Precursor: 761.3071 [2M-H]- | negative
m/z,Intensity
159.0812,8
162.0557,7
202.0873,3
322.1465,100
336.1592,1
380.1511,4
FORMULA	C22H23NO5
RDBE	12
SMILES	Cc1ccc(C)c2c(C)c(C(=O)NCCc3ccc(OCC(=O)O)cc3)oc12
INSTRUMENT	Bruker timsTOF Pro 2
COLLISION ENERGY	60 eV
CCS	256.4
